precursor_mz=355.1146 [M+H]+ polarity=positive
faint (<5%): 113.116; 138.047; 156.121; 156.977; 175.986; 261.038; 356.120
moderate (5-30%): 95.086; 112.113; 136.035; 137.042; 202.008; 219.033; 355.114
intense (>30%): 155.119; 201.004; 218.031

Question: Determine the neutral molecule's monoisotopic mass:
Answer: 354.1072
Question: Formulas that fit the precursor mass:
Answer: C16H22N2O3S2 (+0.4 ppm), C14H23ClO8 (-2.3 ppm), C24H15FO2 (+4.8 ppm), C12H18N8OS2 (+8.0 ppm); 104 CHNOPSFCl formulas within 10 ppm
Question: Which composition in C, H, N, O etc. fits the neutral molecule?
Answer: C16H22N2O3S2
Question: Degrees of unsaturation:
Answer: 7
Question: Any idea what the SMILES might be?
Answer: CC1CC(NC(=O)NCC2=CCCCC2)c2ccsc2S1(=O)=O
Question: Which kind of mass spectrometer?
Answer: Bruker timsTOF Pro 2
Question: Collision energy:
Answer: 20 eV
Question: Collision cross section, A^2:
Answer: 263.4
